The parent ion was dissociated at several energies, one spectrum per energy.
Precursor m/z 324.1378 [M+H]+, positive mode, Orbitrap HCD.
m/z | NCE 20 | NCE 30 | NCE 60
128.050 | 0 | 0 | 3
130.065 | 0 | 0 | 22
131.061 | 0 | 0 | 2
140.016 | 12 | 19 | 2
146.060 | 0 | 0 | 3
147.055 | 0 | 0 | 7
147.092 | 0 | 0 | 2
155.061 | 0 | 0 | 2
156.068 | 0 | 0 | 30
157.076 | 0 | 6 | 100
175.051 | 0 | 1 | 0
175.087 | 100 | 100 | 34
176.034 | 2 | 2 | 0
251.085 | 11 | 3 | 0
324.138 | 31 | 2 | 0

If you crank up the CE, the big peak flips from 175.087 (C10H11N2O+) to 157.076 (C10H9N2+).
What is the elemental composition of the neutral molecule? C15H21N3O3S
Compound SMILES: CS(=O)(=O)C1CCN(C(=O)c2cccnc2N2CCCC2)C1
